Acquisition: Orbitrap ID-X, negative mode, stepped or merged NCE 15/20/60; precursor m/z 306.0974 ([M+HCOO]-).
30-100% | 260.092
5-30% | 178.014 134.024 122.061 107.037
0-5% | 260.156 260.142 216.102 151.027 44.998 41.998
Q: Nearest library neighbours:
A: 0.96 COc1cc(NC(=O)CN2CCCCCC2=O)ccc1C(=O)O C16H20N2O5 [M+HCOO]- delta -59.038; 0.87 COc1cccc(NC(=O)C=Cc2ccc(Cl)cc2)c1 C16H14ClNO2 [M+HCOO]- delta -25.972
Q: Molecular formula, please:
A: C14H15NO4
Q: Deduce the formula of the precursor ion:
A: C15H16NO6-
Q: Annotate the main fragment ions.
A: 260.092 C14H14NO4-; 134.024 C7H4NO2-; 107.037 C6H5NO-
Q: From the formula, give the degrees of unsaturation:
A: 8
Q: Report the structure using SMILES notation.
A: COc1cc(NC(=O)C2CC=CC2)ccc1C(=O)O
Q: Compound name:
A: 4-(cyclopent-3-ene-1-amido)-2-methoxybenzoic acid
